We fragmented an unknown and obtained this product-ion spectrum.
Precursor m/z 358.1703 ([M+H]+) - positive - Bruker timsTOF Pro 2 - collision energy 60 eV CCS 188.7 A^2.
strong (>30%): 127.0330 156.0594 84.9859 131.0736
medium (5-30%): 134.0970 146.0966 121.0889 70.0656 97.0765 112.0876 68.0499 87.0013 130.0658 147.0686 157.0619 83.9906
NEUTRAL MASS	357.1623
PRECURSOR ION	C18H24N5OS+
FRAGMENTS	156.0594 C6H10N3S+, 134.0970 C9H12N+, 131.0736 C9H9N+, 127.0330 C5H7N2S+, 84.9859 C2HN2S+
FORMULA	C18H23N5OS
RDBE	10
GROUPS	amide, nitrile, thioether, benzene ring
SMILES	CCCc1nnc(SCC(=O)N(CCC#N)c2cc(C)cc(C)c2)[nH]1
NAME	N-(2-cyanoethyl)-N-(3,5-dimethylphenyl)-2-[(5-propyl-4H-1,2,4-triazol-3-yl)sulfanyl]acetamide
